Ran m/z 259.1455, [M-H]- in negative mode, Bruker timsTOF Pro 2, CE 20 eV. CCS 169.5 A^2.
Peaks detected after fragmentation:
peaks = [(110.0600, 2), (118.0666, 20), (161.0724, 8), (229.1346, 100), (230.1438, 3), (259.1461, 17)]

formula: C15H20N2O2
smiles: CCC1(CNC(=O)c2ccnc(C3CC3)c2)COC1
name: 2-cyclopropyl-N-[(3-ethyloxetan-3-yl)methyl]pyridine-4-carboxamide
